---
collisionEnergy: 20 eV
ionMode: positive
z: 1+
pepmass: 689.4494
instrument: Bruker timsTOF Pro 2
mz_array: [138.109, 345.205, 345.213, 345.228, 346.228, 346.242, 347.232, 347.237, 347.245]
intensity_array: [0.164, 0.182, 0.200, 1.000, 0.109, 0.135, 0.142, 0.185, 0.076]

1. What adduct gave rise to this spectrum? [2M+H]+
2. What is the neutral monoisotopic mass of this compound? 344.2212
3. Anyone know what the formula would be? C19H28N4O2
4. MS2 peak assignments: 345.228 C19H29N4O2+
